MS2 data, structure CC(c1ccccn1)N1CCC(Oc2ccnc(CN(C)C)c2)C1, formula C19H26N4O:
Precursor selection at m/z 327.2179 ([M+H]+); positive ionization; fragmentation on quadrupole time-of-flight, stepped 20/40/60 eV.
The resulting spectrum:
70.0654, 5 = C4H8N+
78.0341, 5 = C5H4N+
96.0814, 50 = C6H10N+
106.0657, 35 = C7H8N+
153.1025, 3 = C8H13N2O+
175.1236, 100 = C11H15N2+
